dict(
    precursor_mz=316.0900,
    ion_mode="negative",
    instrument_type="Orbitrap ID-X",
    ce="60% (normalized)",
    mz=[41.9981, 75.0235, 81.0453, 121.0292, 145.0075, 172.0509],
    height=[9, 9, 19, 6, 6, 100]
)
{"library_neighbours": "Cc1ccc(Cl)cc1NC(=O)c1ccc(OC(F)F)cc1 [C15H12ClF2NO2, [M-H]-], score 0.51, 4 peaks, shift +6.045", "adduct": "[M-H]-", "neutral_mass": "317.0976", "candidate_formulas": "C16H13F2N3O2 (-1.0 ppm), C13H20ClN3O2S (+2.5 ppm), C9H13F2N9S (-3.1 ppm), C9H10F3N9O (+3.9 ppm); 31 CHNOPSFCl formulas within 5 ppm", "formula": "C16H13F2N3O2", "precursor_ion": "C16H12F2N3O2-", "diagnostic_ions": "41.9981 = cyanate", "smiles": "Cc1[nH]nc2cc(NC(=O)c3cccc(OC(F)F)c3)ccc12"}
